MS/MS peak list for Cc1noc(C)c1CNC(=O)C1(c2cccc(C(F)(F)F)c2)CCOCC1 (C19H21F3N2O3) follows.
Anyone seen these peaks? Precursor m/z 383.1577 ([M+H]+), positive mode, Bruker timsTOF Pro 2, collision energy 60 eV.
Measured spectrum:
Strong (>30%): [159.042 [C8H6F3+] / 179.067 [C11H9F2+] / 199.074 [C11H10F3+]]
Medium (5-30%): [68.050 [C4H6N+] / 98.060 [C5H8NO+] / 110.060 [C6H8NO+] / 128.062 / 129.071 / 130.078 [C10H10+] / 133.045 / 142.078 [C11H10+] / 151.035 [C9H5F2+] / 153.051 [C9H7F2+] / 164.044 / 165.052 [C10H7F2+] / 171.041 [C9H6F3+] / 173.058 [C9H8F3+] / 185.058 [C10H8F3+] / 191.068]
Weak (<5%): [115.055]
